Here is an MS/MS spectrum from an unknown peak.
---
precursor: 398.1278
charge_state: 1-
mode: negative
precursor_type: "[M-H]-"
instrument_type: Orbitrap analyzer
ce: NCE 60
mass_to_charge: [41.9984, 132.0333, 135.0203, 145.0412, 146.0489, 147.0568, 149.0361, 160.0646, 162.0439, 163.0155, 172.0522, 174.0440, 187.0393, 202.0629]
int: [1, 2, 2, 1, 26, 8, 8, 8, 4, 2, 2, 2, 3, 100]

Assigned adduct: [M-H]-. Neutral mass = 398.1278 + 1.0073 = 399.1351 Da.
formula_candidates=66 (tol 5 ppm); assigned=C21H22ClN3O3; error=+0.3 ppm; rdbe=12
Reading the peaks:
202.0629 C10H8N3O2-, loss of C11H13ClO
147.0568 C8H7N2O-, loss of C13H14ClNO2
It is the C21H22ClN3O3 compound drawn as Cn1c(=O)[nH]c2ccc(C(=O)NCC3(c4ccccc4Cl)CCOCC3)cc21.
